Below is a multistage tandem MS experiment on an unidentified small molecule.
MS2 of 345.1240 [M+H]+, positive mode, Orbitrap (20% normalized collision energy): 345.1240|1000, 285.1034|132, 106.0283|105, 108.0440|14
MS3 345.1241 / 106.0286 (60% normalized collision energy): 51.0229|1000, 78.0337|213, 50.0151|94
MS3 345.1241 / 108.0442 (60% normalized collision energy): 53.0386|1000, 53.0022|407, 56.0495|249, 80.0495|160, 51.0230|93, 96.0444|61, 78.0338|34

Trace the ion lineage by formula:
C18H18FN2O4+, minus C12H14FNO3 gives C6H4NO+
C18H18FN2O4+, minus C12H12FNO3 gives C6H6NO+
formula: C18H17FN2O4
smiles: COC(=O)C1CC(Oc2ccccc2F)CN1C(=O)c1cccnc1
